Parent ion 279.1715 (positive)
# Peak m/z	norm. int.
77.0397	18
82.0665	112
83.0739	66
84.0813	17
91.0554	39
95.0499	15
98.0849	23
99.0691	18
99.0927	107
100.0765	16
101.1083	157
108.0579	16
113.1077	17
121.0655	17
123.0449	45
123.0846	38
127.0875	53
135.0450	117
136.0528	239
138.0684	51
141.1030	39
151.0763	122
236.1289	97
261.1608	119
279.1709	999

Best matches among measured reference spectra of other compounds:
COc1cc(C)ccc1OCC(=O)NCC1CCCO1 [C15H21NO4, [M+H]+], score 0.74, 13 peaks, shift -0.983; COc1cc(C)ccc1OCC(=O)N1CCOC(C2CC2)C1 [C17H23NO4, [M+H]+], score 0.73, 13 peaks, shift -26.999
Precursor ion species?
[M+H]+
Neutral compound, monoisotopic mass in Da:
278.1630
Candidate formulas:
C15H22N2O3 (+4.2 ppm), C10H23ClN6O (+7.3 ppm), C12H26N2O3S (-7.9 ppm), C9H23N6O2P (+8.0 ppm); 13 CHNOPSFCl formulas within 10 ppm
Give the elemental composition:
C15H22N2O3
Precursor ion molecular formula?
C15H23N2O3+
Fragmentation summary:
261.1608 C15H21N2O2+; 236.1289 C13H18NO3+; 151.0763 C9H11O2+; 136.0528 C8H8O2+; 135.0450 C8H7O2+; 101.1083 C5H13N2+; 99.0927 C5H11N2+; 82.0665 C5H8N+
In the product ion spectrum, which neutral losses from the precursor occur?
H2O (water) to 261.1608
Functional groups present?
amide; methoxy; secondary amine; benzene ring
Structure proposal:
COc1cc(C)ccc1OCC(=O)N1CCCNCC1
Record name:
1-(1,4-diazepan-1-yl)-2-(2-methoxy-4-methylphenoxy)ethan-1-one
MS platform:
Bruker timsTOF Pro 2
Collision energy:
stepped 20/40/60 eV
CCS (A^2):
165.8
